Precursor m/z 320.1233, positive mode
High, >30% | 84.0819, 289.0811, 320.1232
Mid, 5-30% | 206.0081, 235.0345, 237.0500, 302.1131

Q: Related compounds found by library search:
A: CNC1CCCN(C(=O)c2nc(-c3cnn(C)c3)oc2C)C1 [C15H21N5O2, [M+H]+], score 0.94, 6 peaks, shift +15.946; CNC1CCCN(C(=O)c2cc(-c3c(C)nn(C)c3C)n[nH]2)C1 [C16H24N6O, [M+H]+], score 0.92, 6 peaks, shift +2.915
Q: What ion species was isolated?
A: [M+H]+
Q: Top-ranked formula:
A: C16H18FN3OS
Q: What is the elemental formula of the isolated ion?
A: C16H19FN3OS+
Q: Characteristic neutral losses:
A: H2O (water) to 302.1131, CH5N (methylamine) to 289.0811
Q: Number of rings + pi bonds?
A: 9
Q: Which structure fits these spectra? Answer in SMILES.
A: CNC1CCCN(C(=O)c2csc(-c3ccccc3F)n2)C1
Q: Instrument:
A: Bruker timsTOF Pro 2
Q: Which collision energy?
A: 20 eV
Q: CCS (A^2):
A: 169.7
